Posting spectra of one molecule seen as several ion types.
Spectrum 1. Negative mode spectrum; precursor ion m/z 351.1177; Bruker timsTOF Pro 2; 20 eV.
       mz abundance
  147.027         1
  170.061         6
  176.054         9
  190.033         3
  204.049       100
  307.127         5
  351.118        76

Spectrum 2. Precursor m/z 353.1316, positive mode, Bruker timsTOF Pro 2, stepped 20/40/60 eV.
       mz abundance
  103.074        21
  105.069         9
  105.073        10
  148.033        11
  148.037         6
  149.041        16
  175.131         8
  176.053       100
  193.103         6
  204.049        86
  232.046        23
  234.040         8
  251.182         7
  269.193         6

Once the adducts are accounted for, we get 352.1250 from 351.1177 as [M-H]-; 352.1243 from 353.1316 as [M+H]+.
1. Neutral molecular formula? C20H20N2O2S
2. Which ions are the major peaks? from the [M+H]+ precursor, 204.049 C11H10NOS+, 176.053 C10H10NS+, 105.069 C8H9+
3. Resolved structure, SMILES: Cc1ccc(-c2csc(=O)n2CC(=O)Nc2ccc(C)cc2C)cc1
